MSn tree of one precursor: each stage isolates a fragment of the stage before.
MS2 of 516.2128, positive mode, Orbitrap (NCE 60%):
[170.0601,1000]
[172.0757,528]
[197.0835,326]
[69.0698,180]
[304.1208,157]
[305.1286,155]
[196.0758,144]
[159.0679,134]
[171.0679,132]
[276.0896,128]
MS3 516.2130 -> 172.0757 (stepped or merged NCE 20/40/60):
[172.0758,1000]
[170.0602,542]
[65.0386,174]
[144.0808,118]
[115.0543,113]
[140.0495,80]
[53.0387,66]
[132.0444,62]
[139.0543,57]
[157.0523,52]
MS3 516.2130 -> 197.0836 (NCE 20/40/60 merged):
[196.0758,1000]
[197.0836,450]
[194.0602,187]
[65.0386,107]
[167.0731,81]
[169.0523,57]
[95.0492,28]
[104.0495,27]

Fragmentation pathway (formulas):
C29H30N3O6+ -(C18H20N2O5)-> C11H10NO+
C29H30N3O6+ -(C16H19N2O5)-> C13H11NO+
adduct: [M]+
formula: C29H30N3O6+
smiles: CCN1C(=CC=Cc2oc3ccccc3[n+]2CCCCCC(=O)ON2C(=O)CCC2=O)Oc2ccccc21
name: CY2-SE
